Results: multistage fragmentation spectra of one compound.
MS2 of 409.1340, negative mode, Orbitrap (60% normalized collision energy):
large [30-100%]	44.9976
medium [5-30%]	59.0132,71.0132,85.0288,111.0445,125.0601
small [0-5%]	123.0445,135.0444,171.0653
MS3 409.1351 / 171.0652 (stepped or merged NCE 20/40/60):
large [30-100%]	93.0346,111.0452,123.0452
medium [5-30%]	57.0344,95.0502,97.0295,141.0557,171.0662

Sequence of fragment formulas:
C16H25O12-, minus C8H14O8 gives C8H11O4-
Adduct	[M+HCOO]-
Formula	C15H24O10
Smiles	OCC1OC(OC2OCCC3C(O)C4OC4(CO)C23)C(O)C(O)C1O
Name	Dihydrocatalpol
